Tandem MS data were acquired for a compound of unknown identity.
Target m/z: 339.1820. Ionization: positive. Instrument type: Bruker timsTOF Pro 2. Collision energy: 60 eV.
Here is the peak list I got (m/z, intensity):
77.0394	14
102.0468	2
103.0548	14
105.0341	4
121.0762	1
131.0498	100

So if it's [M+H]+, the molecule itself is 339.1820 - 1.0073 = 338.1747 Da.
Mass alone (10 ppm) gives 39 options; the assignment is C19H22N4O2, error +1.3 ppm, RDBE 11.
Taking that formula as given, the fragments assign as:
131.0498 C9H7O+, loss of C10H16N4O
103.0548 C8H7+, loss of C11H16N4O2
77.0394 C6H5+, loss of C13H18N4O2; phenyl
The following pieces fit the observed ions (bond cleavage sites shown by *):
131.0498 *Cc1cc2ccccc2o1
Our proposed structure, CN1C(=O)CC(CNCc2cc3ccccc3o2)C1c1cnn(C)c1, matches the formula C19H22N4O2.
